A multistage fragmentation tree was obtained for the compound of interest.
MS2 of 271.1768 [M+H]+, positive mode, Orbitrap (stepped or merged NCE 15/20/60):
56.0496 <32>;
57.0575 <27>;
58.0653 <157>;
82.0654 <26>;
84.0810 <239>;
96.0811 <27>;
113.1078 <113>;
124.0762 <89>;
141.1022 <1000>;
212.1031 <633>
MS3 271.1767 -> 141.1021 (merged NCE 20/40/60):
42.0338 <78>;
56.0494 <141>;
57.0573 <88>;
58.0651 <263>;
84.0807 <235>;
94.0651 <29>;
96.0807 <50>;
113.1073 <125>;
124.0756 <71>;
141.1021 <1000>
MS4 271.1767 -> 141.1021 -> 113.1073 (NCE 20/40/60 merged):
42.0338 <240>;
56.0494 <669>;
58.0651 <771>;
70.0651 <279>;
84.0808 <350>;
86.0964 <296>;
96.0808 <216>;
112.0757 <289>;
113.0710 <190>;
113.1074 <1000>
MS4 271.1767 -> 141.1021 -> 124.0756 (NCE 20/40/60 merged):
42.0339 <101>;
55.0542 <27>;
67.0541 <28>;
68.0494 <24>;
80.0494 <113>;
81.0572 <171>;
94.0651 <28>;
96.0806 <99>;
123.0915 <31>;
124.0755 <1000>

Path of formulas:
C12H23N4O3+ -(C5H10N2O2)-> C7H13N2O+ -(CO)-> C6H13N2+
C12H23N4O3+ -(C5H10N2O2)-> C7H13N2O+ -(H3N)-> C7H10NO+
- Which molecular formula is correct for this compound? C12H22N4O3
- Write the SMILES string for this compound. CC(C)NC(=O)NC(=O)C(C)N(C)C1CCNC1=O
